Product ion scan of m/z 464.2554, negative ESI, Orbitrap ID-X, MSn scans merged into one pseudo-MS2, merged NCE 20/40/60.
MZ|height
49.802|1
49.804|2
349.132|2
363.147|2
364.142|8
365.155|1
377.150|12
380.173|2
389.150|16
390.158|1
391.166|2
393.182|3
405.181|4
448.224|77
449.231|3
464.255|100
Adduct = [M-H]-
Neutral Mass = 465.2641
Formula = C28H31N7
Fragments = 449.231 C27H27N7-, 448.224 C27H26N7-, 405.181 C25H21N6-, 377.150 C23H17N6-, 364.142 C22H16N6-
Neutral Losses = CH3 (a methyl radical) to 449.231
Class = Organoheterocyclic compounds > Benzimidazoles > Phenylbenzimidazoles
Smiles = Cc1cc(N(C)C)ccc1-c1nc2ccc(-c3nc4ccc(N5CCN(C)CC5)cc4[nH]3)cc2[nH]1
Name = Methylproamine
